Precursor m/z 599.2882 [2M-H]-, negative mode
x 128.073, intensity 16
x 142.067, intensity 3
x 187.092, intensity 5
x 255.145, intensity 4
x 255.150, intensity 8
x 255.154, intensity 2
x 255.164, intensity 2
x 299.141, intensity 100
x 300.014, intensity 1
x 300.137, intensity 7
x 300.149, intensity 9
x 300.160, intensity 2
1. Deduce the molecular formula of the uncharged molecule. C17H20N2O3
2. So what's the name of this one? 1-[3-(1H-indol-5-yl)propanoyl]-3-methylpyrrolidine-3-carboxylic acid
3. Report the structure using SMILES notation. CC1(C(=O)O)CCN(C(=O)CCc2ccc3[nH]ccc3c2)C1
4. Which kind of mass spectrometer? Bruker timsTOF Pro 2
5. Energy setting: 20/40/60 eV combined
6. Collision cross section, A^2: 238.1
